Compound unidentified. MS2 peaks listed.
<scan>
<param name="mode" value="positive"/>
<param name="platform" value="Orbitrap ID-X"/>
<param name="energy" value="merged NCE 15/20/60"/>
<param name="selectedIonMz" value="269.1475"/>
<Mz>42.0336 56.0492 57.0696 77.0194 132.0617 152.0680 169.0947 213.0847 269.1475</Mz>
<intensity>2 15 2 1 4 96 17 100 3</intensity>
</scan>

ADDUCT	[M+H]+
NEUTRAL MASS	268.1399
PRECURSOR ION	C11H20F3N2O2+
FRAGMENTS	213.0847 C7H12F3N2O2+; 169.0947 C6H12F3N2+; 152.0680 C6H9F3N+; 132.0617 C6H8F2N+; 56.0492 C3H6N+
NEUTRAL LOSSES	C4H8 (butene) to 213.0847, C5H8O2 (C5H8O2 (Boc group as isobutene + CO2)) to 169.0947
FORMULA	C11H19F3N2O2
RDBE	2
SMILES	CC(C)(C)OC(=O)NC1CNCC(C(F)(F)F)C1
